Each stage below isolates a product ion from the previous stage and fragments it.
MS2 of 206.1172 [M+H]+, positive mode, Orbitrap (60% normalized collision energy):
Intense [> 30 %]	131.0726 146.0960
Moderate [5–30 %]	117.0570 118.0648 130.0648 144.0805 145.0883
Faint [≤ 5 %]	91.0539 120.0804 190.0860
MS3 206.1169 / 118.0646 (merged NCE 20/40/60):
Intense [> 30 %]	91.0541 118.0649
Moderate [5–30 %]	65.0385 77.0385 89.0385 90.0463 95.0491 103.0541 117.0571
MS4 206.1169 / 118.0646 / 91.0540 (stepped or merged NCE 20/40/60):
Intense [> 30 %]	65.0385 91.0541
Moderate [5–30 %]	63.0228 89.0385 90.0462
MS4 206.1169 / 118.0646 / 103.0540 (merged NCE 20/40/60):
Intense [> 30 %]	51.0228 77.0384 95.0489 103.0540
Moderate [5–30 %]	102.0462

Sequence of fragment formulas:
C12H16NO2+, minus C4H8O2 gives C8H8N+, minus CHN gives C7H7+
C12H16NO2+, minus C4H8O2 gives C8H8N+, minus HN gives C8H7+
Question: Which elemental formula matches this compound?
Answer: C12H15NO2
Question: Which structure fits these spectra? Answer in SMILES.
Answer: CN(C)c1ccc(C2(C(=O)O)CC2)cc1
